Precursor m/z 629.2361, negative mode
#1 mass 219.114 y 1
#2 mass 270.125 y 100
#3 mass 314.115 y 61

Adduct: [2M-H]-
Formula: C16H17N3O4
Smiles: O=C(O)c1ccn(-c2cccc(CNC(=O)C3CCCO3)c2)n1
Instrument: Bruker timsTOF Pro 2
Collision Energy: 20/40/60 eV combined
Ccs: 241.4
